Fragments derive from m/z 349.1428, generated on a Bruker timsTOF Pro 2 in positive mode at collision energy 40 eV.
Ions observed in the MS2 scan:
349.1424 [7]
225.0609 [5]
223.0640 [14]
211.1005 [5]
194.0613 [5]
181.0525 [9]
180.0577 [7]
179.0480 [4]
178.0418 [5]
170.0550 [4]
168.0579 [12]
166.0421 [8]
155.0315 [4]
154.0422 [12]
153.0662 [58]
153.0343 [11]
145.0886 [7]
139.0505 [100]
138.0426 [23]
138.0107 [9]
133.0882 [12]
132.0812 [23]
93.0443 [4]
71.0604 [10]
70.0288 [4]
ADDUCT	[M+H]+
FRAGMENTS	153.0662 C7H9N2O2+; 139.0505 C6H7N2O2+; 132.0812 C9H10N+
FORMULA	C17H21ClN4O2
RDBE	9
GROUPS	amide, methoxy, aniline nitrogen, benzene ring, piperazine, pyrazole, aryl chloride
SMILES	COc1c(C(=O)N2CCN(c3ccc(Cl)cc3)CC2)c(C)nn1C
